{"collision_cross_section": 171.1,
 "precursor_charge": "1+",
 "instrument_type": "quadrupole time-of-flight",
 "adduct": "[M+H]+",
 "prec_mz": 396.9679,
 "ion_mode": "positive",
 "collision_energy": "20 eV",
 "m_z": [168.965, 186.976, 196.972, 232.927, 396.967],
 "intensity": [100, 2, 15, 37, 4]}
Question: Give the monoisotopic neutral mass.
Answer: 395.9591
Question: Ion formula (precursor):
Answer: C12H12BrF2N2O4S+
Question: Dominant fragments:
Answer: 232.927 C7H6BrO2S+
Question: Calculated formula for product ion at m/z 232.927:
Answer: C7H6BrO2S+
Question: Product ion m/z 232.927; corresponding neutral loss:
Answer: C5H6F2N2O2
Question: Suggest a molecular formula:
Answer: C12H11BrF2N2O4S
Question: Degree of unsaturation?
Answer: 7
Question: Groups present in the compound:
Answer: aniline nitrogen; sulfonamide; benzene ring; aryl bromide
Question: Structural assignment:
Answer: Cc1ccc(Br)cc1S(=O)(=O)Nc1c(OC(F)F)noc1C
